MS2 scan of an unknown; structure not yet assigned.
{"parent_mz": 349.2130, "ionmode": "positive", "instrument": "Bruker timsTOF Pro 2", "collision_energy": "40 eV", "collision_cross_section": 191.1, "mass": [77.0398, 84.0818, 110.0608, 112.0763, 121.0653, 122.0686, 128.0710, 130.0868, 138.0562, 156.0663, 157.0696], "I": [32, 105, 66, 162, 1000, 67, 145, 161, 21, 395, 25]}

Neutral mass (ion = [M+H]+): 349.2130 - 1.0073 = 348.2057 Da.
How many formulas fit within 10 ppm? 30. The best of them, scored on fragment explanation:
C12H28N8O2S +0.4 ppm, 100%
C19H28N2O4 +2.3 ppm, 99%
C17H30F2N2OS +3.0 ppm, 82%
C13H29N6O3P +5.3 ppm, 99%
C12H25FN8O3 +6.8 ppm, 99%
Candidate C19H28N2O4 preferred (+2.3 ppm, RDBE 7); candidates such as C12H28N8O2S achieve the same coverage only with more heteroatom kinds.
Annotated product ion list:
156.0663 C7H10NO3+, loss of C12H19NO
130.0868 C6H12NO2+, loss of C13H17NO2
128.0710 C6H10NO2+, loss of C13H19NO2
121.0653 C8H9O+, loss of C11H20N2O3; methoxybenzyl
112.0763 C6H10NO+, loss of C13H19NO3
110.0608 C6H8NO+, loss of C13H21NO3
84.0818 C5H10N+, loss of C14H19NO4; tetrahydropyridinium (piperidine type)
77.0398 C6H5+, loss of C13H24N2O4; phenyl
Conclusion: tert-butyl 1-{[(4-methoxyphenyl)methyl]carbamoyl}piperidine-4-carboxylate, C19H28N2O4, COc1ccc(CNC(=O)N2CCC(C(=O)OC(C)(C)C)CC2)cc1.
